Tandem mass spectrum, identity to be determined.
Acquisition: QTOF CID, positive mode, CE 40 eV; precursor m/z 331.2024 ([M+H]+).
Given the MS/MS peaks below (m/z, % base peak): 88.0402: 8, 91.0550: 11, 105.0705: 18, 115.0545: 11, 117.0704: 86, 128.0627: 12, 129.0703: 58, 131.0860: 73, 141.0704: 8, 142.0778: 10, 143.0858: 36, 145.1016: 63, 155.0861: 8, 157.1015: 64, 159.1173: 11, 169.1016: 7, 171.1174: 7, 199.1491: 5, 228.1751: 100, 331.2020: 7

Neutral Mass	330.1943
Precursor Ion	C19H27N2O3+
Fragments	228.1751 C16H22N+; 131.0860 C10H11+; 117.0704 C9H9+
Diagnostic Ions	91.0550 = benzyl/tropylium
Formula	C19H26N2O3
Rdbe	8
Groups	carboxylic acid, amide, tertiary amine, benzene ring, piperidine
Smiles	O=C(O)CNC(=O)CN1CCCC2(CCCCc3ccccc32)C1
